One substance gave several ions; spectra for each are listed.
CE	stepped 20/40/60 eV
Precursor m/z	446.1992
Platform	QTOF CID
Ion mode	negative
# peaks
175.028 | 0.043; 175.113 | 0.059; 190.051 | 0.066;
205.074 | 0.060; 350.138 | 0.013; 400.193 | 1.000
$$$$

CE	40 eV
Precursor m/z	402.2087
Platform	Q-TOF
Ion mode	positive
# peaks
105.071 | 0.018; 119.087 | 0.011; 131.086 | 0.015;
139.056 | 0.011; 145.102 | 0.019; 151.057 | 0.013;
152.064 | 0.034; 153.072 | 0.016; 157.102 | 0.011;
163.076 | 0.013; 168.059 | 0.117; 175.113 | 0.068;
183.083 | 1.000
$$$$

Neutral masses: 401.2010 from 446.1992 as [M+HCOO]-; 401.2014 from 402.2087 as [M+H]+.
Formula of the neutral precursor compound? C23H28FNO4. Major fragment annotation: from the [M+HCOO]- precursor, 400.193 C23H27FNO4-, 190.051 C10H8NO3-, 175.113 C12H15O-. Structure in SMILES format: COc1cc(F)c(C(C)NC(=O)C2(c3ccc(C)cc3)CCOCC2)cc1OC.
